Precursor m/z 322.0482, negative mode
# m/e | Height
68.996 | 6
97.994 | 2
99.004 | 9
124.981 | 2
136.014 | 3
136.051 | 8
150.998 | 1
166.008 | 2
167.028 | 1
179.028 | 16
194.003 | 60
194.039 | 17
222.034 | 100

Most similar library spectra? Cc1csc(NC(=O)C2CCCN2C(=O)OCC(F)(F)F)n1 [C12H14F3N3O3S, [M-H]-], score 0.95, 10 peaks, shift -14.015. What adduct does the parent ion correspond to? [M-H]-. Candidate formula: C11H12F3N3O3S. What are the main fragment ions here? 222.034 C9H8N3O2S-; 194.039 C8H8N3OS-; 194.003 C7H4N3O2S-. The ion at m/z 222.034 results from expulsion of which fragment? C2H3F3O. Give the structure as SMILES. O=C(Nc1nccs1)C1CCCN1C(=O)OCC(F)(F)F. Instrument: Bruker timsTOF Pro 2. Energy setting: 20/40/60 eV combined. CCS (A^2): 231.8.
